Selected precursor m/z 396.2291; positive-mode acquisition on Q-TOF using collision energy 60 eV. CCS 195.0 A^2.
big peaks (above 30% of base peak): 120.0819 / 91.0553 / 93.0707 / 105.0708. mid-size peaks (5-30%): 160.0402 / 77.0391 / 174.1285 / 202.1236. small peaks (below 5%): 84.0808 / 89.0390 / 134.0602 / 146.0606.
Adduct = [M+H]+
Neutral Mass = 395.2209
Formula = C23H29N3O3
Fragments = 160.0402 C9H6NO2+; 120.0819 C8H10N+; 105.0708 C8H9+; 93.0707 C7H9+; 91.0553 C7H7+
Diagnostic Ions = 91.0553 = benzyl/tropylium, 84.0808 = tetrahydropyridinium (piperidine type), 77.0391 = phenyl
Smiles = COCc1ccccc1CNC(=O)NCc1ccc(C(=O)N2CCCCC2)cc1
Name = 3-{[2-(methoxymethyl)phenyl]methyl}-1-{[4-(piperidine-1-carbonyl)phenyl]methyl}urea
